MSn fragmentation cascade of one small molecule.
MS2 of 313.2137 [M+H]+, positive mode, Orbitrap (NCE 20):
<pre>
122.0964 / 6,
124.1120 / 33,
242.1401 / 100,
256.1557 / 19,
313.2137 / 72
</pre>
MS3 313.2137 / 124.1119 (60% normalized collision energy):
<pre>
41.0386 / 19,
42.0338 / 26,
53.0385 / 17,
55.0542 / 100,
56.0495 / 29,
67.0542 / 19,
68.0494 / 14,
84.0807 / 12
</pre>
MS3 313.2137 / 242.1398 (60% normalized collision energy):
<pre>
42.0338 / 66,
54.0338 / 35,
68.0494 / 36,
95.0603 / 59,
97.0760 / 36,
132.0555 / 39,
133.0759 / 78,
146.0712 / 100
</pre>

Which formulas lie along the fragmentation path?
C17H25N6+, minus C9H11N5 gives C8H14N+
C17H25N6+, minus C4H9N gives C13H16N5+
1. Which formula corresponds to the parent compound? C17H24N6
2. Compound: N-(1-cyclopropylpiperidin-4-yl)-6-(3,5-dimethyl-1H-pyrazol-1-yl)pyridazin-3-amine
3. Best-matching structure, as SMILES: Cc1cc(C)n(-c2ccc(NC3CCN(C4CC4)CC3)nn2)n1
